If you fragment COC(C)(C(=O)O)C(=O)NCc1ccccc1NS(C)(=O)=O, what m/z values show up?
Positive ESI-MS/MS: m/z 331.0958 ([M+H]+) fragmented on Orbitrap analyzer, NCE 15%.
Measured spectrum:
114.0548	25	C5H8NO2+
149.0707	42	C8H9N2O+
160.0602	64	C6H10NO4+
184.0425	999	C8H10NO2S+
206.1049	48	C11H14N2O2+
252.1101	108	C12H16N2O4+
285.0901	505	C12H17N2O4S+
331.0952	167	C13H19N2O6S+
